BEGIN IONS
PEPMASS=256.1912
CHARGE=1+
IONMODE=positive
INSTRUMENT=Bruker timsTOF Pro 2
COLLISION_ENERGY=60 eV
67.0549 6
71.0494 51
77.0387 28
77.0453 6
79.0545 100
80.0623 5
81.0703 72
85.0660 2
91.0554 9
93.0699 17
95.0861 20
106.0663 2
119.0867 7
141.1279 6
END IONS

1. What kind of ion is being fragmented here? [M+H]+
2. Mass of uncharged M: 255.1834
3. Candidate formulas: C14H25NO3 (+1.9 ppm), C12H22FN5 (-7.8 ppm), C7H22FN7O2 (+7.9 ppm)
4. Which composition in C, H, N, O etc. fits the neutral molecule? C14H25NO3
5. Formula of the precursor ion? C14H26NO3+
6. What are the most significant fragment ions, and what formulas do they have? 81.0703 C6H9+; 79.0545 C6H7+; 71.0494 C4H7O+
7. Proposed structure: CC(C)CC1OCCCC1NC(=O)C1CCCO1
